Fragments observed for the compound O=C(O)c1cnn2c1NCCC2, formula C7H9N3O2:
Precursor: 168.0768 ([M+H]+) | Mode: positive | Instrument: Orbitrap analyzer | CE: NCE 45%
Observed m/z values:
above 30% of base peak | 122.035 [C5H4N3O+]	140.045 [C5H6N3O2+]
5-30% | 95.024 [C4H3N2O+]	96.055 [C4H6N3+]	168.077 [C7H10N3O2+]
below 5% | 94.040 [C4H4N3+]
